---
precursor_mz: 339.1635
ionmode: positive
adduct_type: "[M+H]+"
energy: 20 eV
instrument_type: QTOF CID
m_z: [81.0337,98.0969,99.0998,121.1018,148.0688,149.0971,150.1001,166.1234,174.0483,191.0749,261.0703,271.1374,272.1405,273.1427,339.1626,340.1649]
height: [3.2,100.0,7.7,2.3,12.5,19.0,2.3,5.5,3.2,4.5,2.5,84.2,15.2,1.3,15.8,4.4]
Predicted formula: C16H20F2N4O2. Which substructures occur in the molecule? urea; furan; pyrazole. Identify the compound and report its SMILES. O=C(Nc1cnn(CC(F)F)c1)N1CCCCCC1c1ccco1.
